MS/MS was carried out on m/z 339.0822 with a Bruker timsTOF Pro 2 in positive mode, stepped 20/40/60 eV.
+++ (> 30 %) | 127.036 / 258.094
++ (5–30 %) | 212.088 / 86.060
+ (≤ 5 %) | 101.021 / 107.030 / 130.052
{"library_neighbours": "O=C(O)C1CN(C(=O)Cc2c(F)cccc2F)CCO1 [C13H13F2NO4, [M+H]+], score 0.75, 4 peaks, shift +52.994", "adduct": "[M+NH4]+", "formula": "C12H13F2NO5S", "fragments": "127.036 C7H5F2+; 86.060 C4H8NO+", "smiles": "O=C(O)C1COCCN1S(=O)(=O)Cc1cccc(F)c1F"}
